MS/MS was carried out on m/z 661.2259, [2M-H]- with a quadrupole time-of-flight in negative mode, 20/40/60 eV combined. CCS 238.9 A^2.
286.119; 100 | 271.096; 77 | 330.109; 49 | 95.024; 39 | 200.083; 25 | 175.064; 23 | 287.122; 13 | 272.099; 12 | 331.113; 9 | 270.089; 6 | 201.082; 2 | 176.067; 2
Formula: C16H17N3O5
Fragments: 330.109 C16H16N3O5-; 286.119 C15H16N3O3-; 270.089 C14H12N3O3-; 200.083 C11H10N3O-; 95.024 C4H3N2O-
Smiles: COC(C)(C(=O)O)C(=O)Nc1cccc(Cn2cccnc2=O)c1
